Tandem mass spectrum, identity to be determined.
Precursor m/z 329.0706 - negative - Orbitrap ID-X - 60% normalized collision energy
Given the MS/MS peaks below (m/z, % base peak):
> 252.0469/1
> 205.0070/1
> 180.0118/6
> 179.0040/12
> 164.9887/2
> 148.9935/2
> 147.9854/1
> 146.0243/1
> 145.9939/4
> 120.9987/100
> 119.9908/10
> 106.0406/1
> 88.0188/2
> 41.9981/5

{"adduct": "[M-H]-", "formula": "C15H14N4O3S", "smiles": "COC(=O)c1cc2[nH]c(C(=O)N3Cc4cnn(C)c4C3)cc2s1"}
